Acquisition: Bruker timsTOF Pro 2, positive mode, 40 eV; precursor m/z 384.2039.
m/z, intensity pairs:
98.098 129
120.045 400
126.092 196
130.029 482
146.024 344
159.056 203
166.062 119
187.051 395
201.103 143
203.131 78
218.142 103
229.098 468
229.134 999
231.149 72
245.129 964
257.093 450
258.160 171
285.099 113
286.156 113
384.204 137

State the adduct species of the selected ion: [M+H]+. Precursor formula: C20H26N5O3+. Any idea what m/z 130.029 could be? C8H4NO+. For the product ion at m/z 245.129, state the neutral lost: C6H9N3O. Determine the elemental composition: C20H25N5O3. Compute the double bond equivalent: 11. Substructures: amide, benzene ring. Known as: N-[4-(azepane-1-carbonyl)phenyl]-1-(oxolan-3-yl)-1H-1,2,3-triazole-4-carboxamide. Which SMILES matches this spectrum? O=C(Nc1ccc(C(=O)N2CCCCCC2)cc1)c1cn(C2CCOC2)nn1.
